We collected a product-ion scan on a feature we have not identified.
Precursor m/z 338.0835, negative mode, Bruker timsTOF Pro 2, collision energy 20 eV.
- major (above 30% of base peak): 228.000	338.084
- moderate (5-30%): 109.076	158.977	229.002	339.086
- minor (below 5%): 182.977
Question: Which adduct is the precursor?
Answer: [M-H]-
Question: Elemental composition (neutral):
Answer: C16H19Cl2N3O
Question: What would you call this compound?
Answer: 4-cyano-N-[3-(3,4-dichlorophenyl)propyl]piperidine-1-carboxamide
Question: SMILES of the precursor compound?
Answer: N#CC1CCN(C(=O)NCCCc2ccc(Cl)c(Cl)c2)CC1
